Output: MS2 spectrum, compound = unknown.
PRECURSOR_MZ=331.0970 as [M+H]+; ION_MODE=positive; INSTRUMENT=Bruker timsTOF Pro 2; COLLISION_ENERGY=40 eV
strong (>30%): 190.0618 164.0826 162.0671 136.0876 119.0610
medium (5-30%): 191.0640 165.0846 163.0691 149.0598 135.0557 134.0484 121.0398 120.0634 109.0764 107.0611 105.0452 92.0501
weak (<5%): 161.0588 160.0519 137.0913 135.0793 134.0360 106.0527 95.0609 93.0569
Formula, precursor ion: C16H16ClN4O2+. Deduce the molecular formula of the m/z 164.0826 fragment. C8H10N3O+. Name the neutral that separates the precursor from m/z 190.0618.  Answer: C7H8ClN. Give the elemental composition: C16H15ClN4O2. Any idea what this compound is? 1-[(3-chlorophenyl)methyl]-3-[3-(furan-2-yl)-1-methyl-1H-pyrazol-5-yl]urea. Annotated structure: Cn1nc(-c2ccco2)cc1NC(=O)NCc1cccc(Cl)c1.
